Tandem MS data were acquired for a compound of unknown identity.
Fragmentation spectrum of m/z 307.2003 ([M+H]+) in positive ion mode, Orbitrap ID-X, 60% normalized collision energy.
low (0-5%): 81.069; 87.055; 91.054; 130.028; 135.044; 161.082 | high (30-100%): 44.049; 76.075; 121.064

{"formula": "C17H26N2O3", "smiles": "COCCNC(=O)NCC1(c2ccc(OC)cc2)CCCC1"}
